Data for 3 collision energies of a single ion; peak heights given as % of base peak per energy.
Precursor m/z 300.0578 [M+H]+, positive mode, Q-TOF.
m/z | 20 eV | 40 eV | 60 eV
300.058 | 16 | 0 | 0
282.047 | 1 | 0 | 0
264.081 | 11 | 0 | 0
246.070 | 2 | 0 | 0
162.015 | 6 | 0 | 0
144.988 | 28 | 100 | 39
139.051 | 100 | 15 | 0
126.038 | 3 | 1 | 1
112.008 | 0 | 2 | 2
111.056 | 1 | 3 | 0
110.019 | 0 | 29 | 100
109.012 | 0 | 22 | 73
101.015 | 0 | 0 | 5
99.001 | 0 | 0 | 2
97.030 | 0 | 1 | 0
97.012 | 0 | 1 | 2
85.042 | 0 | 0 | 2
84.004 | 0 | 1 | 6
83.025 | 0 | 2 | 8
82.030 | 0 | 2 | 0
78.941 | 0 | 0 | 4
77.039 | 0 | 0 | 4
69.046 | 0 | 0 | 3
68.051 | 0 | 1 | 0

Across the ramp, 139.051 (C6H7N2O2+) is the base peak at the low end and 110.019 (C6H6S+) at the high end.
Question: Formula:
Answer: C12H14ClN3O2S
Question: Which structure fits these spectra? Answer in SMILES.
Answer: c1(CCC(=O)NCCc2ccc(Cl)s2)nc(C)no1
